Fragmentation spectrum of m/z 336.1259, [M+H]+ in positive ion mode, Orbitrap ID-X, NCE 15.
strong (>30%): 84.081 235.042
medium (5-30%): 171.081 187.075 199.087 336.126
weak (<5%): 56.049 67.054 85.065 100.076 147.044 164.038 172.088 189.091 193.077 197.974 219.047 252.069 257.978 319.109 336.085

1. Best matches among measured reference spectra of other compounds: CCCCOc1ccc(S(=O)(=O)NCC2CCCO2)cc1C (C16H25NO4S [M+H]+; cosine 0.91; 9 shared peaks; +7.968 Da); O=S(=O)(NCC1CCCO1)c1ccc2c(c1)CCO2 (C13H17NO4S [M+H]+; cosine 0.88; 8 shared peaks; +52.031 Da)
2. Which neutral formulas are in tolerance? C10H16ClF2N9 (+0.3 ppm), C17H21NO4S (-1.5 ppm), C11H20F3NO7 (-1.7 ppm), C12H21F4NO3S (+2.4 ppm); 30 CHNOPSFCl formulas within 5 ppm
3. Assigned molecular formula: C17H21NO4S
4. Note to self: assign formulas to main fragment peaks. 235.042 C12H11O3S+, 171.081 C12H11O+, 84.081 C5H10N+, 67.054 C5H7+, 56.049 C3H6N+
5. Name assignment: 6-ethoxy-N-(oxolan-2-ylmethyl)naphthalene-2-sulfonamide
6. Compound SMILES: CCOc1ccc2cc(S(=O)(=O)NCC3CCCO3)ccc2c1
